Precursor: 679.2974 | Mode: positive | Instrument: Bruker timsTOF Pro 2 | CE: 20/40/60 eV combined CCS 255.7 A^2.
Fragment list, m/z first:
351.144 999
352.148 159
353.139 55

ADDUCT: [2M+Na]+
FORMULA: C17H20N4O3
